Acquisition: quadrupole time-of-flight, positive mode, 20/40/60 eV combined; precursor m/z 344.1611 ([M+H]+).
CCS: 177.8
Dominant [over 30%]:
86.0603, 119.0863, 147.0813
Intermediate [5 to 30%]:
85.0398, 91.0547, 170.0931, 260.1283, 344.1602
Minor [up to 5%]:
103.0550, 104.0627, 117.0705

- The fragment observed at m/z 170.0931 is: C7H12N3O2+
- What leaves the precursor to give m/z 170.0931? C11H10O2
- Which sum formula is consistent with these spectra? C18H21N3O4
- Calculate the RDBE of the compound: 10
- functional_groups: amide, benzene ring, morpholine
- Predicted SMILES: Cc1cc2c(cc1C)CC(C(=O)N1CCOCC1c1nnc(C)o1)O2
- Common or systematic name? 4-(5,6-dimethyl-2,3-dihydro-1-benzofuran-2-carbonyl)-3-(5-methyl-1,3,4-oxadiazol-2-yl)morpholine
